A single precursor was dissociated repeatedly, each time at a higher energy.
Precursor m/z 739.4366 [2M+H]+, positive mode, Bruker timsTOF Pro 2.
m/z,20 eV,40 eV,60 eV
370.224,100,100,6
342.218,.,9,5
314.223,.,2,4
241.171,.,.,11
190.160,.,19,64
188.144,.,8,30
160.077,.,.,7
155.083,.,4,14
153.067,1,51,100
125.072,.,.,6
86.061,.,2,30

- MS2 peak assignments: 370.224 C20H28N5O2+; 190.160 C13H20N+; 188.144 C13H18N+; 86.061 C4H8NO+
- What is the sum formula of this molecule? C20H27N5O2
- Proposed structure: c1cc2c(cc1C(C)(C)C)CN(C(=O)c1cn(CC(=O)N(C)C)nn1)CC2
- Name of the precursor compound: 2-[4-(7-tert-butyl-1,2,3,4-tetrahydroisoquinoline-2-carbonyl)-1H-1,2,3-triazol-1-yl]-N,N-dimethylacetamide
